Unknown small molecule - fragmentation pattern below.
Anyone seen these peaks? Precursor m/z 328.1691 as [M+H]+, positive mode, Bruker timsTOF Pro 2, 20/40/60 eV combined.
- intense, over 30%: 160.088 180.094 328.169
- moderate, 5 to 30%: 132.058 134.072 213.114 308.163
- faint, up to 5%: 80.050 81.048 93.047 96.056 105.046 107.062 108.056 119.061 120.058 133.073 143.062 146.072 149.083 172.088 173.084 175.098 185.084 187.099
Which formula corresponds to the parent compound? C16H18FN7
SMILES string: Cc1nnc(NCC2CC(F)CN2c2cccnn2)c(C#N)c1C
